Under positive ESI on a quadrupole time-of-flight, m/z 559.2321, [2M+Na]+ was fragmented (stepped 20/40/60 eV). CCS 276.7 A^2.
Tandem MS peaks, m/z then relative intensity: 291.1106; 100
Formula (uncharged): C16H16N2O2
Which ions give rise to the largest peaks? 291.1106 C16H16N2NaO2+
